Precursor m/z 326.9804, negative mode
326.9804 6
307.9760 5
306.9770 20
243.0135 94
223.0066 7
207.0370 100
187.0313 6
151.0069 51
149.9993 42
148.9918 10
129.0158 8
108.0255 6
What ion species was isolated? [M-H]-. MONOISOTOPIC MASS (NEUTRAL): 327.9885. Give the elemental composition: C13H7ClF2N2O2S. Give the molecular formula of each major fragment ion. 306.9770 C13H5ClFN2O2S-, 151.0069 C7H4ClN2-. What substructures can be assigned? aniline nitrogen, nitrile, sulfonamide, benzene ring, aryl fluoride, aryl chloride. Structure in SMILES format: N#Cc1cc(NS(=O)(=O)c2ccc(F)cc2F)ccc1Cl. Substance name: N-(4-chloro-3-cyanophenyl)-2,4-difluorobenzene-1-sulfonamide. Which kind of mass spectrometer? Bruker timsTOF Pro 2. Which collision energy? 40 eV. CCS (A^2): 164.1.
